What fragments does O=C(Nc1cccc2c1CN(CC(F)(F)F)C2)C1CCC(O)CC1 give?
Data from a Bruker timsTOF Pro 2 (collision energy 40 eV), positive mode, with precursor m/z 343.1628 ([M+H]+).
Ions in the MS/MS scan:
79.0544,26 (C6H7+) / 81.0701,87 (C6H9+) / 97.0647,12 (C6H9O+) / 106.0653,30 (C7H8N+) / 108.0810,100 (C7H10N+) / 120.0810,32 (C8H10N+) / 134.0600,15 (C8H8NO+) / 171.1183,14 / 186.1276,17 (C13H16N+) / 214.1235,31 / 215.0793,46 (C10H10F3N2+) / 217.0954,27 (C10H12F3N2+) / 232.1342,29 (C14H18NO2+) / 243.0740,25 (C11H10F3N2O+) / 325.1546,19 (C17H20F3N2O+) / 341.1480,43
Collision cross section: 183.1
